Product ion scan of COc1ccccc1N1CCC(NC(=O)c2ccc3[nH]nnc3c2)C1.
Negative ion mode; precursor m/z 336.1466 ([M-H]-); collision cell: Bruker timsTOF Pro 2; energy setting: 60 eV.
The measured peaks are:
x = { 89.027, 90.035, 117.034, 118.030, 161.047, 173.047, 185.047, 187.063 };
int = { 139, 355, 999, 97, 135, 77, 76, 416 };
annotation = ["C6H3N-", "C6H4N-", "C8H5O-", "C7H4NO-", "C7H5N4O-", "C8H5N4O-", "C9H5N4O-", "C9H7N4O-"]
CCS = 190.3
